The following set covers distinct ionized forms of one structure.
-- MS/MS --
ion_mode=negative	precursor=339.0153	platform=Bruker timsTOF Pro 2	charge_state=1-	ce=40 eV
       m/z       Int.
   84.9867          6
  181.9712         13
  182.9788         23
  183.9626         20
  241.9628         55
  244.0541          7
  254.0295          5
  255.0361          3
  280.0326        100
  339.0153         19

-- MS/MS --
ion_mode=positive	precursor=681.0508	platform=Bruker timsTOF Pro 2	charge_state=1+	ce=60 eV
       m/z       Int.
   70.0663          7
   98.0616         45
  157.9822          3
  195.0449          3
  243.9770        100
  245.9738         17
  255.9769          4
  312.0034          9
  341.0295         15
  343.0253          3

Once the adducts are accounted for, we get 340.0226 from 339.0153 as [M-H]-, 340.0218 from 681.0508 as [2M+H]+.
{"formula": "C13H13ClN4OS2", "fragments": "from the [2M+H]+ precursor, 255.9769 C9H7ClN3S2+, 243.9770 C8H7ClN3S2+, 157.9822 C6H5ClNS+, 98.0616 C5H8NO+, 70.0663 C4H8N+", "smiles": "O=C(Nc1ccc(Sc2nncs2)c(Cl)c1)C1CCNC1"}
